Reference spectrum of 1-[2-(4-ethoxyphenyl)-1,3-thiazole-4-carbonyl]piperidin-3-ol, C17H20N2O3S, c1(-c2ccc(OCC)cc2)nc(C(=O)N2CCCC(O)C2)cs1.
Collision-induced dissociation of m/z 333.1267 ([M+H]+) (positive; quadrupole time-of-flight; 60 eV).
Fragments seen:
dominant (above 30% of base peak) at m/z 132.0450 119.0370.
intermediate (5-30%) at m/z 176.0172 [C9H6NOS+] 125.0059 204.0485 [C11H10NOS+] 160.0764 153.0376 147.0681 149.0061.
minor (below 5%) at m/z 104.0495 144.0449 232.0425 [C12H10NO2S+] 84.0807 [C5H10N+] 158.0062 [C9H4NS+] 148.0223 [C8H6NS+] 77.0387 [C6H5+].
